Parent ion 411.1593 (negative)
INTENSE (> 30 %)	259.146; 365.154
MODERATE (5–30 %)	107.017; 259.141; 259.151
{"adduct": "[M+HCOO]-", "formula": "C18H26N2O4S", "fragments": "365.154 C18H25N2O4S-; 259.146 C15H19N2O2-; 107.017 C3H7O2S-", "neutral_losses": "CH2O2 (formic acid from the adduct) to 365.154", "groups": "amide, sulfonamide, benzene ring, pyrrolidine", "smiles": "CCCS(=O)(=O)N1CCCC1C(=O)NCCc1ccc2c(c1)CCO2", "instrument": "Bruker timsTOF Pro 2", "collision_energy": "stepped 20/40/60 eV", "ccs": "192.9"}
